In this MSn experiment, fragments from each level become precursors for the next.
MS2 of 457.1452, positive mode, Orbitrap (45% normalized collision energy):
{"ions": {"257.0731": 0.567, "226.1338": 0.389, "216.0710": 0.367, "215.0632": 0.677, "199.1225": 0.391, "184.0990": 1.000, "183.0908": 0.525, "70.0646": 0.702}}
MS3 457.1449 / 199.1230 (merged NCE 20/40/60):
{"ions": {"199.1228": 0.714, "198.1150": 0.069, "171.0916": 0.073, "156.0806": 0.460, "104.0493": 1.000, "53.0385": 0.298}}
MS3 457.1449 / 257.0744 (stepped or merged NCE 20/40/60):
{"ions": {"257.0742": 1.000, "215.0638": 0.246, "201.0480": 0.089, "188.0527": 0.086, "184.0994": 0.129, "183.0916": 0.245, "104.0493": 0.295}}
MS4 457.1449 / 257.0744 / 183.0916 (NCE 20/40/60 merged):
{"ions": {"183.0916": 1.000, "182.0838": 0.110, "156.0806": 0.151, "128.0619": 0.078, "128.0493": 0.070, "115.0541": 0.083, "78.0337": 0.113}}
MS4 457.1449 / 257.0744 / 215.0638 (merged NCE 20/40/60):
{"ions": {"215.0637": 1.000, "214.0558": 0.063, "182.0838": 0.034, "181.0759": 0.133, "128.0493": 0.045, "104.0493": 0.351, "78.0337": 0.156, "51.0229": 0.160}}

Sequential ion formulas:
C23H26ClN4O2S+, minus C10H11ClN2O2S gives C13H15N2+
C23H26ClN4O2S+, minus C9H13ClN2O gives C14H13N2OS+, minus C2H2OS gives C12H11N2+
C23H26ClN4O2S+, minus C9H13ClN2O gives C14H13N2OS+, minus C2H2O gives C12H11N2S+
adduct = [M+H]+
formula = C23H25ClN4O2S
smiles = COc1ccc(NC(=O)CSC2=NC3(CCN(C)CC3)N=C2c2ccccc2)cc1Cl
